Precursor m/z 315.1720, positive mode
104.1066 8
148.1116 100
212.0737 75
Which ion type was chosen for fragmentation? [M+H]+. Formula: C15H26N2O3S. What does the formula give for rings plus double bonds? 4. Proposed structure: CC(NCCC(C)(C)O)c1ccc(S(=O)(=O)N(C)C)cc1. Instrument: Orbitrap ID-X. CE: 30% (normalized).
